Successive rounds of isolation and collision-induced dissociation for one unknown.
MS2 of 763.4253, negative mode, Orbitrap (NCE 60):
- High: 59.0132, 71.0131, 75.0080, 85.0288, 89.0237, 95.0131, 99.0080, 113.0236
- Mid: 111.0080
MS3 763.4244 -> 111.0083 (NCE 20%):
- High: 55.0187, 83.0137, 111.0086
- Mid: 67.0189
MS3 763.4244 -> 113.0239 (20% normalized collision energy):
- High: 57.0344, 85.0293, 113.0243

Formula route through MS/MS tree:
C41H63O13- -(C36H60O10)-> C5H3O3-
C41H63O13- -(C36H58O10)-> C5H5O3-
Question: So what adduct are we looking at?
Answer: [M-H]-
Question: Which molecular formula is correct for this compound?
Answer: C41H64O13
Question: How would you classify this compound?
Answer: Terpene glycosides
Question: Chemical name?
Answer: Momordin Ic
Question: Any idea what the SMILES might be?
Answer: C1CC2(C)C(=CCC3C4(C)CCC(OC5OC(C(=O)O)C(O)C(OC6OCC(O)C(O)C6O)C5O)C(C)(C)C4CCC32C)C2CC(C)(C)CCC12C(=O)O
Question: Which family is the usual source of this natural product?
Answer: Cucurbitaceae
